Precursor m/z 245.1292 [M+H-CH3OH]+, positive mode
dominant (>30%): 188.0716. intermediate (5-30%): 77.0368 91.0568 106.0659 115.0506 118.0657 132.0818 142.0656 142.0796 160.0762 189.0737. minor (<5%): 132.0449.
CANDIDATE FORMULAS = C12H21FN2O4 (-1.4 ppm), C15H20N2O3 (+2.7 ppm), C13H25O4P (-3.3 ppm), C9H21N6O2P (+6.4 ppm); 14 CHNOPSFCl formulas within 10 ppm
FORMULA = C15H20N2O3
PRECURSOR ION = C14H17N2O2+
FRAGMENTS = 188.0716 C11H10NO2+; 160.0762 C10H10NO+; 142.0656 C10H8N+; 132.0818 C9H10N+; 132.0449 C8H6NO+; 118.0657 C8H8N+; 106.0659 C7H8N+
SMILES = CCN1CC(C(=O)Nc2ccccc2COC)CC1=O
INSTRUMENT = Bruker timsTOF Pro 2
COLLISION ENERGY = stepped 20/40/60 eV
CCS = 168.7
